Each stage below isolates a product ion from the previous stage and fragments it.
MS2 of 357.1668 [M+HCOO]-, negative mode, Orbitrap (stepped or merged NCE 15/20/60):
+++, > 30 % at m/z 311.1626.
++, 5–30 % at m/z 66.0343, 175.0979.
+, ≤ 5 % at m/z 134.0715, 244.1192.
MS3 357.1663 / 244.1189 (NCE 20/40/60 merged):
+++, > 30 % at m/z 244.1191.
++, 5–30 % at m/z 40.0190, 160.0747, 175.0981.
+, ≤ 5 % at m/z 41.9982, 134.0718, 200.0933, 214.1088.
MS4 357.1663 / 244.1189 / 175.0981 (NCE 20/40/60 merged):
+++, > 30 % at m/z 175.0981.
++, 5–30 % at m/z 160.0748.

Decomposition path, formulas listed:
C17H21N6O3-, minus C5H7NO2 gives C12H14N5O-, minus C3H3NO gives C9H11N4-
formula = C16H20N6O
smiles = Cc1nn(C)c(C)c1-c1cc(C(=O)NCCn2cccc2)[nH]n1
